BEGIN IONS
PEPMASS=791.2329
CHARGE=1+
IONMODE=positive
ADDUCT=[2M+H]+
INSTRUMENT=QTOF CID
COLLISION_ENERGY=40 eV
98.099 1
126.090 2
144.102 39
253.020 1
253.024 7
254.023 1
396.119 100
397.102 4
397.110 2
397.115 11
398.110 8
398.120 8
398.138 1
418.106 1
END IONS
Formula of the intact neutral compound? C18H19F2N3O3S
Peak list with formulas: 253.024 C11H7F2N2OS+; 144.102 C7H14NO2+
Molecular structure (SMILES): CC1CN(C(=O)Nc2ncc(Cc3ccc(F)c(F)c3)s2)CCC1C(=O)O
Identity: 1-({5-[(3,4-difluorophenyl)methyl]-1,3-thiazol-2-yl}carbamoyl)-3-methylpiperidine-4-carboxylic acid
